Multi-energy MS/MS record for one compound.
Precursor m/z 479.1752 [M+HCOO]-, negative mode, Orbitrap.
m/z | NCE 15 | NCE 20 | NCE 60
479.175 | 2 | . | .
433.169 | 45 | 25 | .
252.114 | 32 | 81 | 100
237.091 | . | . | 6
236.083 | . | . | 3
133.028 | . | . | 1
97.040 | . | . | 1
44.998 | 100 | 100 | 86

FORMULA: C24H26N4O2S
SMILES: CC(C)c1ccc(-c2cc3c(=O)n(CCC(=O)NCCc4cccs4)ccn3n2)cc1
